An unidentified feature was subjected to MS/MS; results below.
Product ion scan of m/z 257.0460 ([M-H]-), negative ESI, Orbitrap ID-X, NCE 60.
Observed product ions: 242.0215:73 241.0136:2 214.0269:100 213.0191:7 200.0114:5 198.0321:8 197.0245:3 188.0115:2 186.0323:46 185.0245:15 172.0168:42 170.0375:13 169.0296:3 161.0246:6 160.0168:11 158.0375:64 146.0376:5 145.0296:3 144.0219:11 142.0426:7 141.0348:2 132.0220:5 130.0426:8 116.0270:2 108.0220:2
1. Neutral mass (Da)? 258.0528
2. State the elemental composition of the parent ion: C14H9O5-
3. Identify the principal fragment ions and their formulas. 242.0215 C13H6O5-; 214.0269 C12H6O4-; 213.0191 C12H5O4-; 198.0321 C12H6O3-
4. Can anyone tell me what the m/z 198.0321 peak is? C12H6O3-
5. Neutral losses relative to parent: CH3 (a methyl radical) to 242.0215
6. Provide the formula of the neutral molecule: C14H10O5
7. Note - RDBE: 10
8. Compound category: Benzopyrans / 1-benzopyrans
9. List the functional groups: phenol, methoxy, benzene ring
10. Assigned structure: COc1cc(O)cc2oc3cc(O)ccc3c(=O)c12
